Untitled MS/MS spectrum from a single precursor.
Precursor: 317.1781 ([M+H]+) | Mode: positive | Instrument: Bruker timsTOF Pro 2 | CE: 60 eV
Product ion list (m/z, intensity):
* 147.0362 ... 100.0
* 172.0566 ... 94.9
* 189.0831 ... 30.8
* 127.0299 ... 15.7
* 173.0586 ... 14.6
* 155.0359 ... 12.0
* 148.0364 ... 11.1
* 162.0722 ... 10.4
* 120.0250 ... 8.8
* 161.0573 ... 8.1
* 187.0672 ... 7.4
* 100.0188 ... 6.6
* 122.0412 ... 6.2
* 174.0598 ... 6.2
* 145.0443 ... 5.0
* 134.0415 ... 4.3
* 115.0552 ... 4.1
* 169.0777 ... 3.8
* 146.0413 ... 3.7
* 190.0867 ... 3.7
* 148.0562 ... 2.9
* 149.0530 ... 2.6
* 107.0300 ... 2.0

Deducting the [M+H]+ adduct from the precursor gives 317.1781 - 1.0073 = 316.1708 Da.
Candidates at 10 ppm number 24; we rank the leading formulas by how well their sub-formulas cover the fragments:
C17H21FN4O +2.8 ppm, 95%
C12H24N6O2S +8.5 ppm, 80%
C10H18F2N10 +7.7 ppm, 51%
C9H25FN6O3S +4.9 ppm, 42%
C16H28O4S 0.0 ppm, 39%
Annotation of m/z 149.0530 as C8H6FN2+ requires C17H21FN4O; C12H24N6O2S cannot supply it.
The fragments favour C17H21FN4O (+2.8 ppm; RDBE 9).
Subformula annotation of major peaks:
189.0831 C11H10FN2+, loss of C6H12N2O
172.0566 C11H7FN+, loss of C6H15N3O
162.0722 C10H9FN+, loss of C7H13N3O
147.0362 C8H4FN2+, loss of C9H18N2O
120.0250 C7H3FN+, loss of C10H19N3O
Cleavage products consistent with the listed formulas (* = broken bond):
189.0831 *C1CCCN1c1cccc(F)c1C#N
162.0722 *c1c(F)cccc1N1CCCC1*
147.0362 *CN(*)c1cccc(F)c1C#N
120.0250 *c1cccc(F)c1C#N
The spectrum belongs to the C17H21FN4O compound CN1CCN(C(=O)C2CCCN2c2cccc(F)c2C#N)CC1.
No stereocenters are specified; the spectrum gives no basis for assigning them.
